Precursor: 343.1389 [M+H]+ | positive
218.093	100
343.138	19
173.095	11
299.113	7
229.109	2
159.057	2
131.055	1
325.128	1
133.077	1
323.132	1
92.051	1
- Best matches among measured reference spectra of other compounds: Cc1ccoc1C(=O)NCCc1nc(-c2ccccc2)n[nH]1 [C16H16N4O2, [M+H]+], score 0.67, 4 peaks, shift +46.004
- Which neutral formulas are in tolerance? C15H17F3N4O2 (+3.7 ppm), C11H24Cl2N6O2 (-6.3 ppm), C14H21F3O6 (+7.6 ppm); 65 CHNOPSFCl formulas within 10 ppm
- What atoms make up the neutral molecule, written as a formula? C15H17F3N4O2
- Identify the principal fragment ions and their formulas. 299.113 C13H14F3N4O+
- Structural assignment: Cc1nc(C)n(-c2ccc(C(=O)N(CCO)CC(F)(F)F)cc2)n1
- Instrument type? Bruker timsTOF Pro 2
- Collision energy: 40 eV
- Collision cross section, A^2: 184.7
